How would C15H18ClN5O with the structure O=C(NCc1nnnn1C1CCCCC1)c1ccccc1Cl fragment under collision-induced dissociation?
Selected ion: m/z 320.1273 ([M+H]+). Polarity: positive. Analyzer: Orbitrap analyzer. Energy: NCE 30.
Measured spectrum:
83.085 3 C6H11+
107.049 7 C7H7O+
137.039 6
138.994 100 C7H4ClO+
238.049 11 C9H9ClN5O+
